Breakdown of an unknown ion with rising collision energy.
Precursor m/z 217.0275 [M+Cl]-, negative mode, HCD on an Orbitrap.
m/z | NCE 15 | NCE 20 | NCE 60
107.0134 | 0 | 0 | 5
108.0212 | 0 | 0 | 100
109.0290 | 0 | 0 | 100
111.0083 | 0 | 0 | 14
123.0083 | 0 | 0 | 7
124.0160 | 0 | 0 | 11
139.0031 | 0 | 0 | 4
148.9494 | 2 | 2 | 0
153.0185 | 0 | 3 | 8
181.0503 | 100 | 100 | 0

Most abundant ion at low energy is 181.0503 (C9H9O4-); at high energy it is 108.0212 (C6H4O2-).
- Which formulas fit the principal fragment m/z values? 181.0503 C9H9O4-; 124.0160 C6H4O3-; 109.0290 C6H5O2-; 108.0212 C6H4O2-
- Predicted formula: C9H10O4
- Name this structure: Ethyl 3,4-dihydroxybenzoate
- Proposed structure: CCOC(=O)c1ccc(O)c(O)c1
